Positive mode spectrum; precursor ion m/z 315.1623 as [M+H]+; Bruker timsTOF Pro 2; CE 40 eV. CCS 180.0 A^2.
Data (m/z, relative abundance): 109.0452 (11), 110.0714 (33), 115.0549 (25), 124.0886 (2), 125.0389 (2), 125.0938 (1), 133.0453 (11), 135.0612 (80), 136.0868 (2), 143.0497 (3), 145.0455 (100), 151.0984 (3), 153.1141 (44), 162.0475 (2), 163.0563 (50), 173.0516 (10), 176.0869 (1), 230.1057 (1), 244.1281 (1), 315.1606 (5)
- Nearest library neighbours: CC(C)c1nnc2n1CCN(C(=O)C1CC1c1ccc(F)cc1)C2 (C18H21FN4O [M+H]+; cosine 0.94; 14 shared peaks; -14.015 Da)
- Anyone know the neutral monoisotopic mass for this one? 314.1543
- Formula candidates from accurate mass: C17H19FN4O (+2.3 ppm), C13H25ClF2N2O2 (-7.1 ppm), C11H24ClFN4O3 (+9.3 ppm); 35 CHNOPSFCl formulas within 10 ppm
- Identify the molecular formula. C17H19FN4O
- What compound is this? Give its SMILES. CCc1nnc2n1CCN(C(=O)C1CC1c1ccc(F)cc1)C2
- Assigned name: 3-ethyl-7-[2-(4-fluorophenyl)cyclopropanecarbonyl]-5H,6H,7H,8H-[1,2,4]triazolo[4,3-a]pyrazine
